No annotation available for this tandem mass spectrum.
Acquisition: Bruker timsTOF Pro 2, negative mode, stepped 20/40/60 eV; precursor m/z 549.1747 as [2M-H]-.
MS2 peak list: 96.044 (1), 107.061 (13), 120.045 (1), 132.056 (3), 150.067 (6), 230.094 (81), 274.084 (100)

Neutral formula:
C13H13N3O4
Which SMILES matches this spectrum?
O=C(NCc1ccc(C(=O)O)o1)c1cc(C2CC2)[nH]n1
